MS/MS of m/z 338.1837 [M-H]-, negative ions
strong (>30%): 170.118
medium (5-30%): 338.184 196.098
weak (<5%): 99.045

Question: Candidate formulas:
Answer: C15H25N5O4 (+0.9 ppm), C16H21N9 (-3.0 ppm), C13H30N3O5P (-3.9 ppm), C14H30ClN3O4 (-4.4 ppm), C15H30FNO4S (+8.9 ppm); 26 CHNOPSFCl formulas within 10 ppm
Question: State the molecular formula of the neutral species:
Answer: C15H25N5O4
Question: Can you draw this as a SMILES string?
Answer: CC(NC(=O)NCc1nc(N(C)C)no1)C1CC(C(=O)O)C1(C)C
Question: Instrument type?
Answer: Bruker timsTOF Pro 2
Question: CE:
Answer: stepped 20/40/60 eV
Question: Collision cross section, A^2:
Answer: 186.2
